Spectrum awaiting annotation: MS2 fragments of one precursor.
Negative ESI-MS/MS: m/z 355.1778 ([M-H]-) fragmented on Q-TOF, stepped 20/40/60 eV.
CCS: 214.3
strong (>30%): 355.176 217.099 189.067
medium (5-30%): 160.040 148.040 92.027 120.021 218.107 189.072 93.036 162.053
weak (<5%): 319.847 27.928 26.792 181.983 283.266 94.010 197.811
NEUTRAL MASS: 356.1848
PRECURSOR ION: C19H23N4O3-
FORMULA: C19H24N4O3
GROUPS: amide; phenol; tertiary amine; benzene ring; piperazine
SMILES: O=C(c1ccc(O)cc1)N1CCN(Cc2nc(C3CCCC3)no2)CC1
